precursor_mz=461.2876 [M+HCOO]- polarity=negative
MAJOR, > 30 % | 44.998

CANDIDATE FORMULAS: C17H37ClN10 (+0.7 ppm), C22H36N6O2 (-1.4 ppm), C17H36F4N6O (+1.7 ppm), C19H37FN6O3 (-4.1 ppm); 19 CHNOPSFCl formulas within 5 ppm
FORMULA: C22H36N6O2
SMILES: NC(=O)C1CCN(c2nnc(C3CCCC3)n2CCC(=O)N2CCCCCC2)CC1
INSTRUMENT: Orbitrap ID-X
COLLISION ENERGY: NCE 20
